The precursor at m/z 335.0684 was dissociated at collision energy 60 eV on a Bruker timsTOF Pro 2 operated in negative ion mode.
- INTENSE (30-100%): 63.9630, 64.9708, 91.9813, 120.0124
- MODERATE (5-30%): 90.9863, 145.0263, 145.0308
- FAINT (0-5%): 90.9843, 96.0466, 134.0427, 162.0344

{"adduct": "[M-H]-", "formula": "C13H15F3N2O3S", "smiles": "O=C(CN1CCCS1(=O)=O)NCc1ccc(C(F)(F)F)cc1"}
